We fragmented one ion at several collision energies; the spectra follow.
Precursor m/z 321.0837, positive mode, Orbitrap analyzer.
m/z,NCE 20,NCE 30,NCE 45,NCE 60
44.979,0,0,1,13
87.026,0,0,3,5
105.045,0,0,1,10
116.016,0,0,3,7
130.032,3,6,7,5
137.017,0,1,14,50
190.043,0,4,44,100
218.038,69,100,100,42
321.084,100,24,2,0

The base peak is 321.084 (C14H17N4OS2+) when the collision energy is low and 190.043 (C9H8N3S+) when it is high.
1. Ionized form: [M+H]+
2. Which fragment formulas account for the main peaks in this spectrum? 218.038 C10H8N3OS+, 190.043 C9H8N3S+, 137.017 C6H5N2S+, 44.979 CHS+
3. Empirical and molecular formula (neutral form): C14H16N4OS2
4. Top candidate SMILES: Cc1nc(Nc2ccccn2)sc1C(=O)N1CCSCC1
5. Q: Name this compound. N-[4-METHYL-5-(THIOMORPHOLINE-4-CARBONYL)-1,3-THIAZOL-2-YL]PYRIDIN-2-AMINE
